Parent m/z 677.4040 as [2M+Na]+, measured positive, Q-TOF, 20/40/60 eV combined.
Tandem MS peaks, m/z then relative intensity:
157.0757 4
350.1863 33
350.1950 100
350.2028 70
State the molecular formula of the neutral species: C18H25N5O
Functional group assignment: amide, tertiary amine, nitrile, pyridine, piperazine
Translate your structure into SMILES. C1CN(c2cccc(C#N)n2)CCN1CCNC(=O)C1CCCC1
